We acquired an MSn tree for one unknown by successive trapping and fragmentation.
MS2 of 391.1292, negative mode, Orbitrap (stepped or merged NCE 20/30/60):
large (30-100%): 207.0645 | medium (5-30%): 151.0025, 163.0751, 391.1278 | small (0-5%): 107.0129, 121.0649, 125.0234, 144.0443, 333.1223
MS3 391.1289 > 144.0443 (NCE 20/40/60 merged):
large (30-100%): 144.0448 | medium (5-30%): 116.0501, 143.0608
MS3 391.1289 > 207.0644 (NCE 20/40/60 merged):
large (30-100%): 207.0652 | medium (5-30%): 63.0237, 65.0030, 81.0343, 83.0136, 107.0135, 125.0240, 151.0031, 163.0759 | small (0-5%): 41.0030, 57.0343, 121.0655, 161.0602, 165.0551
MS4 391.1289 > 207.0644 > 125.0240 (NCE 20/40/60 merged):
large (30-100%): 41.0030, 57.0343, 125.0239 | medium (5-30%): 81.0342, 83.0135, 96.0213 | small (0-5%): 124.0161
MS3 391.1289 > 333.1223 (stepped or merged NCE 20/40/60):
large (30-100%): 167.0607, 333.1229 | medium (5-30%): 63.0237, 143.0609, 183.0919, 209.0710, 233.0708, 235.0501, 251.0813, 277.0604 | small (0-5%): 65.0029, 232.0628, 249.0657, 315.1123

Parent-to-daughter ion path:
C22H19N2O5- -(C2H2O2)-> C20H17N2O3-
1. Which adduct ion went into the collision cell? [M-H]-
2. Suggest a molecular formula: C22H20N2O5
3. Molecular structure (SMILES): c1ccc2ncccc2c1NC(=O)COc1cc(O)c2c(c1)OC(C)(C)CC2=O
